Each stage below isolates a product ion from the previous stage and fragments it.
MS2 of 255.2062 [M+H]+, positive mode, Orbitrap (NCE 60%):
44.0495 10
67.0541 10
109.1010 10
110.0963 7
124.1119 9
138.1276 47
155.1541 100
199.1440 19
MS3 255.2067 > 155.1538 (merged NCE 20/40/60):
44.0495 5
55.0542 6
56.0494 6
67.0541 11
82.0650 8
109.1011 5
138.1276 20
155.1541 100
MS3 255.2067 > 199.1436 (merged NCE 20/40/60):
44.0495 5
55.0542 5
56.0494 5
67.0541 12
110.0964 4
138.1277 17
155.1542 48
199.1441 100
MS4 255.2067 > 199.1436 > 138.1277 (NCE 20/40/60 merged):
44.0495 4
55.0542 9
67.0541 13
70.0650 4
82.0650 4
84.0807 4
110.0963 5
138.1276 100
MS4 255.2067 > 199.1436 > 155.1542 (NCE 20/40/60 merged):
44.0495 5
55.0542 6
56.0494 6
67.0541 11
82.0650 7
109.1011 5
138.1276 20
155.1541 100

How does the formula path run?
C14H27N2O2+ -(C5H8O2)-> C9H19N2+
C14H27N2O2+ -(C4H8)-> C10H19N2O2+ -(CH3NO2)-> C9H16N+
C14H27N2O2+ -(C4H8)-> C10H19N2O2+ -(CO2)-> C9H19N2+
Q: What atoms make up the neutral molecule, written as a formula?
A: C14H26N2O2
Q: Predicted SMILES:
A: CC(C)(C)OC(=O)N1CCC2(CCCNC2)CC1
